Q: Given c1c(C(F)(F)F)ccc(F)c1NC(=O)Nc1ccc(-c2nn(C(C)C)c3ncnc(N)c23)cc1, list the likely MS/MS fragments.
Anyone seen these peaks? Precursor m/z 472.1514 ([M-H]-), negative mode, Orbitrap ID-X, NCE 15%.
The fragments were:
**Intense** 293.1146
**Moderate** 267.1355; 178.0279
**Faint** 472.1510
